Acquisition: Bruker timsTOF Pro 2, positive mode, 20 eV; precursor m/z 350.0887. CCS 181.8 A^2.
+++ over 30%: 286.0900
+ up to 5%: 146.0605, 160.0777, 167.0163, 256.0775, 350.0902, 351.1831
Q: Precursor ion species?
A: [M+H]+
Q: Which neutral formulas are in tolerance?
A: C17H19NO3S2 (+2.3 ppm), C13H20Cl2F3NO2 (-2.6 ppm), C11H21F2NO5S2 (-4.3 ppm), C15H8FN9O (-6.2 ppm), C17H11F4N3O (-6.9 ppm); 96 CHNOPSFCl formulas within 10 ppm
Q: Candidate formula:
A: C17H19NO3S2
Q: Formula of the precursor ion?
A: C17H20NO3S2+
Q: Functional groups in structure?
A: amide, benzene ring, thiophene
Q: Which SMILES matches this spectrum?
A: Cc1c(CS(C)=O)cccc1NC(=O)c1cc2c(s1)CCOC2
